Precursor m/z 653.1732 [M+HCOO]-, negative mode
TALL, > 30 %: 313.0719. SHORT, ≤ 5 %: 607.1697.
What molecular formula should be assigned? C28H32O15. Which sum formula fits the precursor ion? C29H33O17-. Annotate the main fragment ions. 313.0719 C17H13O6-. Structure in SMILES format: COc1ccc(-c2coc3cc(OC4OC(COC5OCC(O)C(O)C5O)C(O)C(O)C4O)c(OC)c(O)c3c2=O)cc1. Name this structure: Kakkalide. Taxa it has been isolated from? Pueraria montana. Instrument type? Orbitrap ID-X. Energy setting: NCE 15%.
